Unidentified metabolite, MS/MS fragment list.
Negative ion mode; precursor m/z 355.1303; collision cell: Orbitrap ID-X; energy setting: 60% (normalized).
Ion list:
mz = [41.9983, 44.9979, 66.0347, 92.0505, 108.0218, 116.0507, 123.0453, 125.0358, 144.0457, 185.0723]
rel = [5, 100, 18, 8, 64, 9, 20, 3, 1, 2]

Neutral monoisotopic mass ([M+HCOO]-): 355.1303 - 44.9982 = 310.1321 Da
Within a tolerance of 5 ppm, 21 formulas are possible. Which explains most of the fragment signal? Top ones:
C11H18N8OS -1.1 ppm, 100%
C18H18N2O3 +1.1 ppm, 100%
C16H20F2N2S +1.8 ppm, 100%
Result: C18H18N2O3 (+1.1 ppm, RDBE 11). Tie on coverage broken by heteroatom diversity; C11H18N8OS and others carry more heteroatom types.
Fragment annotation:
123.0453 C7H7O2-, loss of C12H12N2O3
108.0218 C6H4O2-, loss of C13H15N2O3
92.0505 C6H6N-, loss of C13H13NO5
66.0347 C4H4N-, loss of C15H15NO5
41.9983 CNO-, loss of C18H19NO4; cyanate
Product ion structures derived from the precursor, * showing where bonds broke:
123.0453 *Oc1ccccc1OC
108.0218 *Oc1ccccc1O*
92.0505 *Nc1ccccc1
66.0347 *CC#CCN*
So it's COc1ccccc1OCC#CCNC(=O)Nc1ccccc1, which fits C18H18N2O3.
